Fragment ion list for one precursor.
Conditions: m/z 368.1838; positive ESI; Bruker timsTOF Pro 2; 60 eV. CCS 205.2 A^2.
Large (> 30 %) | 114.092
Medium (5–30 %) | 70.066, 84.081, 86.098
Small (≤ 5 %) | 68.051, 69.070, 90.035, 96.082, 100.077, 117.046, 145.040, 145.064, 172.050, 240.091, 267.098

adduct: [M+H]+
fragments: 114.092 C6H12NO+; 84.081 C5H10N+; 70.066 C4H8N+
formula: C18H21N7O2
rdbe: 12
groups: amide; tertiary amine; benzene ring; morpholine; pyrazole
name: N-{1-[2-(morpholin-4-yl)ethyl]-1H-pyrazol-4-yl}-4-(4H-1,2,4-triazol-4-yl)benzamide
smiles: O=C(Nc1cnn(CCN2CCOCC2)c1)c1ccc(-n2cnnc2)cc1
